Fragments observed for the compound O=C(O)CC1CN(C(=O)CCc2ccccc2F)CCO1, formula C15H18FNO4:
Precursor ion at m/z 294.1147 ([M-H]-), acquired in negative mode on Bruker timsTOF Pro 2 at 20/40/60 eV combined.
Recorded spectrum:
strong (>30%): 119.0507 147.0454 167.0505 294.1135 [C15H17FNO4-]
medium (5-30%): 95.0302 [C6H4F-]
weak (<5%): 116.0484 144.0676 [C6H10NO3-] 146.0596 [C9H8NO-]
